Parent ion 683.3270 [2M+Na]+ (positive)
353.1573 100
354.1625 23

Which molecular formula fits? C17H22N4O3. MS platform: Bruker timsTOF Pro 2. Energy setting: 60 eV. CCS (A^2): 269.5.
